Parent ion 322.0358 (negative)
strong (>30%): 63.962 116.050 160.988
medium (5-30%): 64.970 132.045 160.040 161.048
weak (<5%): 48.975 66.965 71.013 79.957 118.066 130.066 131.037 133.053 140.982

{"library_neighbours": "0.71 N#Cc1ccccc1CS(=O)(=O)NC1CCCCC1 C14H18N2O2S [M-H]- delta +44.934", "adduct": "[M-H]-", "formula": "C12H12F3NO4S", "precursor_ion": "C12H11F3NO4S-", "fragments": "161.048 C9H7NO2-, 132.045 C8H6NO-, 116.050 C8H6N-, 64.970 HO2S-, 63.962 O2S-", "rdbe": "6", "smiles": "O=C(O)c1ccc2c(c1)CCN2S(=O)(=O)CCC(F)(F)F", "instrument": "Orbitrap ID-X", "collision_energy": "NCE 60"}
